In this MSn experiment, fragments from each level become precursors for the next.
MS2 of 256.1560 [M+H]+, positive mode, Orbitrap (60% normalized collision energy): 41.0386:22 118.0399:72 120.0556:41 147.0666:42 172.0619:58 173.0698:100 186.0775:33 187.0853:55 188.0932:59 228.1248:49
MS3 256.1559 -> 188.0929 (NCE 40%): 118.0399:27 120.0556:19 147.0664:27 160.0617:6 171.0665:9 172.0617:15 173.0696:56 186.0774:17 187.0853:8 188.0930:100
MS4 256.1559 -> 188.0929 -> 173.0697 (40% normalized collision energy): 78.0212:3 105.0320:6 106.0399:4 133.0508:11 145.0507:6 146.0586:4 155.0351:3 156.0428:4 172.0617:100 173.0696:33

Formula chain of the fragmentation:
C14H18N5+ -(C5H8)-> C9H10N5+ -(CH3)-> C8H7N5+
- Chemical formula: C14H17N5
- Give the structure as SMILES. Cc1nn(C)c2nc(NCC3CCC3)c(C#N)cc12
